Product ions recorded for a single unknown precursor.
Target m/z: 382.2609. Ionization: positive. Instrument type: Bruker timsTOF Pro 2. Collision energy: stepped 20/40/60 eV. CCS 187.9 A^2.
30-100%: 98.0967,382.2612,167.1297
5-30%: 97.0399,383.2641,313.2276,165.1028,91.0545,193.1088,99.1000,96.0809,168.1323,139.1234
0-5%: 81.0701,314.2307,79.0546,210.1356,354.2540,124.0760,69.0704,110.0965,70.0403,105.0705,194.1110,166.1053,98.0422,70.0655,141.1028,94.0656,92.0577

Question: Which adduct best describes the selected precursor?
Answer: [M+H]+
Question: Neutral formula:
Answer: C22H31N5O
Question: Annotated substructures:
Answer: urea; benzene ring; piperidine
Question: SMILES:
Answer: O=C(NCC1(Cc2ccccc2)CCCC1)N1CCC(Cn2ccnn2)CC1
